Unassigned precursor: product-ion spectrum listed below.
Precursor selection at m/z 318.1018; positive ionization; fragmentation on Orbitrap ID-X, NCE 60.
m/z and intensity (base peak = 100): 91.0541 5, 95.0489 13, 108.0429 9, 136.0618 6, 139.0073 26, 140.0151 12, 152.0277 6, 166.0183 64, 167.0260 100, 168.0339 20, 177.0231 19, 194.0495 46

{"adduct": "[M+H]+", "neutral_mass": "317.0946", "precursor_ion": "C14H16N5O2S+", "formula": "C14H15N5O2S", "class": "Organoheterocyclic compounds > Imidazopyrimidines", "smiles": "COc1ccccc1OCCSc1nc2ncnc(N)c2[nH]1", "name": "8-{[2-(2-methoxyphenoxy)ethyl]thio}-9H-purin-6-amine"}
